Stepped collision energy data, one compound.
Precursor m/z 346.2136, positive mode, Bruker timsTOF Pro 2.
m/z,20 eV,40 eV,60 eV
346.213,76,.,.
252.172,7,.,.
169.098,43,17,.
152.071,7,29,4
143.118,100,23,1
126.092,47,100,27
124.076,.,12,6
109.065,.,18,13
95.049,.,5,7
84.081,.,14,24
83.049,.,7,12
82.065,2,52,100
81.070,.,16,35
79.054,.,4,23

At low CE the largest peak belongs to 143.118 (C7H15N2O+); by high CE, 82.065 (C5H8N+) is largest.
Adduct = [M+H]+
Fragments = 169.098 C8H13N2O2+, 152.071 C8H10NO2+, 143.118 C7H15N2O+, 126.092 C7H12NO+, 124.076 C7H10NO+, 109.065 C7H9O+, 84.081 C5H10N+, 83.049 C5H7O+
Formula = C19H27N3O3
Smiles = C1(CC(N)=O)CCN(C(=O)NC2CCCC2Oc2ccccc2)CC1
